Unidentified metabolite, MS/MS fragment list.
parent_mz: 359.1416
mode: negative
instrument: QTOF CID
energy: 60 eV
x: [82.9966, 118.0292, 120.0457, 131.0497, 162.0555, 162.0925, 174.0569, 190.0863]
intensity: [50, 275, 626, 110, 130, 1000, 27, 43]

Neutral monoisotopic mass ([M-H]-): 359.1416 + 1.0073 = 360.1489 Da
87 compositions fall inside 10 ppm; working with C19H24N2O3S (-5.2 ppm; RDBE 9).
The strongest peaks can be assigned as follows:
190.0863 C11H12NO2-, loss of C8H11NOS
162.0925 C10H12NO-, loss of C9H11NO2S
162.0555 C9H8NO2-, loss of C10H15NOS
82.9966 C4H3S-, loss of C15H20N2O3
Likely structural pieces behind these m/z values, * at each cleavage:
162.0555 *C(=O)NC(*)c1ccc(OC)cc1
82.9966 *c1ccsc1
This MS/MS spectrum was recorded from COc1ccc(C(NC(=O)CCNC(=O)c2ccsc2)C(C)C)cc1, which has the formula C19H24N2O3S.
